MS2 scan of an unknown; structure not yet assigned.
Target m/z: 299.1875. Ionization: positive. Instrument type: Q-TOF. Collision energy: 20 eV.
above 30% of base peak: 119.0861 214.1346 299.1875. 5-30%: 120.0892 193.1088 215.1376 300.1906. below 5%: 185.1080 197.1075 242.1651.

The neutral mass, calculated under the [M+H]+ assumption, is 299.1875 - 1.0073 = 298.1802 Da.
16 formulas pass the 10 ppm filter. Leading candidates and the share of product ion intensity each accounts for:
C17H22N4O +2.9 ppm, 82%
C9H26N6O3S +5.1 ppm, 51%
C10H19FN10 +8.1 ppm, 77%
Fragment-based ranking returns C17H22N4O; error = +2.9 ppm, RDBE = 9.
Reading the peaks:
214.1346 C13H16N3+, loss of C4H7NO
197.1075 C13H13N2+, loss of C4H10N2O
193.1088 C9H13N4O+, loss of C8H10
185.1080 C12H13N2+, loss of C5H10N2O
119.0861 C9H11+, loss of C8H12N4O
Explained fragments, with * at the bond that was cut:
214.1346 *Cn1cc(NCc2cc(C)ccc2C)cn1
193.1088 *CNc1cnn(CC(=O)NC2CC2)c1
119.0861 *Cc1cc(C)ccc1C
Spectrum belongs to N-cyclopropyl-2-(4-{[(2,5-dimethylphenyl)methyl]amino}-1H-pyrazol-1-yl)acetamide (C17H22N4O); structure given as Cc1ccc(C)c(CNc2cnn(CC(=O)NC3CC3)c2)c1.
